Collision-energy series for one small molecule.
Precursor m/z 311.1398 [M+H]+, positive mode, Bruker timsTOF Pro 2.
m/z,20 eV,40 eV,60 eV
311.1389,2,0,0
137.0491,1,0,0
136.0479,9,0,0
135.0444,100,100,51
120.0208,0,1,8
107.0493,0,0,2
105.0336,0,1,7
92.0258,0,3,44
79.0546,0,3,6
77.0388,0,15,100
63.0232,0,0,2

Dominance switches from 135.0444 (C8H7O2+) to 77.0388 (C6H5+) across the collision energy range.
Which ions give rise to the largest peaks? 135.0444 C8H7O2+, 92.0258 C6H4O+, 77.0388 C6H5+. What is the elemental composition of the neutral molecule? C18H18N2O3. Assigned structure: COc1ccccc1C(=O)N1CC(C)C(=O)Nc2ccccc21.
